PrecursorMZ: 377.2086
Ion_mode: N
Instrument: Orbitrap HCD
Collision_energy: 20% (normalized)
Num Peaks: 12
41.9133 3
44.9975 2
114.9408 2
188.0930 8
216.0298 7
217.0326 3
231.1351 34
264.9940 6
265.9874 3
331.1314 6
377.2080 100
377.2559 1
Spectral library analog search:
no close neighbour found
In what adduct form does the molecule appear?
[M-H]-
What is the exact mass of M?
378.2168
Formula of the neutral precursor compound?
C21H26N6O
Formula, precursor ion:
C21H25N6O-
SMILES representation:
Cc1nc(NCCNC(=O)CCCc2ccccc2)cc(-n2ccnc2C)n1
